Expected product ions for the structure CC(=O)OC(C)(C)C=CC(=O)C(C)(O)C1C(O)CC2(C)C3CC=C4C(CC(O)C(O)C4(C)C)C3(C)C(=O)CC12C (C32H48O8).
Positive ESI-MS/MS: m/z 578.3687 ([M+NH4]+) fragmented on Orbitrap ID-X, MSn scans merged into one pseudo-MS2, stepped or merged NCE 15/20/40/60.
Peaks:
67.0538/0.184 C5H7+
93.0696/0.124 C7H9+
95.0489/0.174 C6H7O+
107.0851/0.125 C8H11+
111.0800/0.250 C7H11O+
119.0852/0.143 C9H11+
123.0801/0.119 C8H11O+
139.0750/0.156 C8H11O2+
159.1167/0.121 C12H15+
465.2990/0.179 C30H41O4+
483.3099/1.000 C30H43O5+
501.3197/0.889 C30H45O6+
